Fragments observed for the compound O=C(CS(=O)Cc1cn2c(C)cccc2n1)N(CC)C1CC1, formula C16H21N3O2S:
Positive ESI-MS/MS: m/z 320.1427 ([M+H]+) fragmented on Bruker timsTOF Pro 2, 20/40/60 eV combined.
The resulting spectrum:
strong (>30%): 145.0768 146.0844
medium (5-30%): 93.0576 163.0868 302.1327
weak (<5%): 92.0499 119.0613 131.0608 320.1427
CCS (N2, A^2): 173.0
